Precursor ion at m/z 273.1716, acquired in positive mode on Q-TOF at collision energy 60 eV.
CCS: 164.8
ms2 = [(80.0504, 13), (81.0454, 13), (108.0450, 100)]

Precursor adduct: [M+H]+
Mass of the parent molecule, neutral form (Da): 272.1637
Chemical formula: C15H20N4O
Key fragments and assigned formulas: 108.0450 C6H6NO+; 81.0454 C4H5N2+; 80.0504 C5H6N+
Determine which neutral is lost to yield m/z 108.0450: C9H15N3
Translate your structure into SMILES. Cc1[nH]ccc1C(=O)NCc1ccn(C2CCCC2)n1
